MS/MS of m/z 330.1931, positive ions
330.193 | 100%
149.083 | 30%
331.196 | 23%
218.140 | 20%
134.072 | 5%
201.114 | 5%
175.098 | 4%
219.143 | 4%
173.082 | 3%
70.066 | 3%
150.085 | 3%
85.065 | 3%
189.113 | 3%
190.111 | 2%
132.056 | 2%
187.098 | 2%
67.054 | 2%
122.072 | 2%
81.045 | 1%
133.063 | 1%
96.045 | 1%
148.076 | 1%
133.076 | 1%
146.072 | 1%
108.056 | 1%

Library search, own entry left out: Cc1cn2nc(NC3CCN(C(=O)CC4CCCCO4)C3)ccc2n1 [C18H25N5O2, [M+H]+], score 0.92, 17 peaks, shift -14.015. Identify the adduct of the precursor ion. [M+H]+. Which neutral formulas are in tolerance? C17H23N5O2 (+2.0 ppm), C15H28N3O3P (-3.1 ppm), C9H27N7O4S (+3.9 ppm); 26 CHNOPSFCl formulas within 10 ppm. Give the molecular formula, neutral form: C17H23N5O2. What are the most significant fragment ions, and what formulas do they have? 218.140 C11H16N5+; 201.114 C11H13N4+; 175.098 C9H11N4+; 173.082 C9H9N4+; 149.083 C7H9N4+; 134.072 C7H8N3+; 85.065 C5H9O+; 70.066 C4H8N+. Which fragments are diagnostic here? 70.066 = pyrrolinium (proline/pyrrolidine immonium). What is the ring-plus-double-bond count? 9. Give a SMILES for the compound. Cc1cn2nc(NC3CCN(C(=O)C4CCCOC4)C3)ccc2n1. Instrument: Bruker timsTOF Pro 2. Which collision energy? stepped 20/40/60 eV. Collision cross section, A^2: 184.8.
